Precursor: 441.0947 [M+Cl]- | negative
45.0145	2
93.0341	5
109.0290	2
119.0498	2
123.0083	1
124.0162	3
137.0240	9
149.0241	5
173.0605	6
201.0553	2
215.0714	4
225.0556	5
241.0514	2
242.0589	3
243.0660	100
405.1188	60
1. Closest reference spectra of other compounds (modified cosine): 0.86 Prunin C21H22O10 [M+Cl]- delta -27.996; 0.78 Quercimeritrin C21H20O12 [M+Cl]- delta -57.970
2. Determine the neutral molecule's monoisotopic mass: 406.1264
3. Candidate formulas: C11H19ClF4N8O2 (-0.6 ppm), C20H22O9 (-2.7 ppm), C24H23ClN2S (-4.3 ppm), C15H25F3O7S (-4.9 ppm); 91 CHNOPSFCl formulas within 5 ppm
4. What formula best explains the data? C20H22O9
5. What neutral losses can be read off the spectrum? ClH (hydrogen chloride) to 405.1188
6. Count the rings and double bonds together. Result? 10
7. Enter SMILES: C(O)C1OC(Oc2c(O)cc(O)cc2C=Cc2ccc(O)cc2)C(O)C(O)C1O
8. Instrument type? Orbitrap ID-X
9. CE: stepped or merged NCE 15/20/60
